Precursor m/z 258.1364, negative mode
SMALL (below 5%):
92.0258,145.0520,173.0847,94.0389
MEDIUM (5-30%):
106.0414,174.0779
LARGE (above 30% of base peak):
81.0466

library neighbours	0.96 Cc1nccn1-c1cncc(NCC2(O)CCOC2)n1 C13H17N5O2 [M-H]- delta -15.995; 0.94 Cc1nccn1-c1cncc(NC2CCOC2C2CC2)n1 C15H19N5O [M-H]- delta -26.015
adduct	[M-H]-
neutral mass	259.1433
candidate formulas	C13H17N5O (+1.4 ppm), C10H18FN5O2 (-3.0 ppm), C13H25NS2 (+3.2 ppm), C12H22ClN3O (-5.6 ppm), C12H21NO5 (+6.6 ppm); 8 CHNOPSFCl formulas within 10 ppm
formula	C13H17N5O
rdbe	8
smiles	Cc1nccn1-c1cncc(NC2CCCC2O)n1
instrument	Bruker timsTOF Pro 2
collision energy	60 eV
ccs	160.5
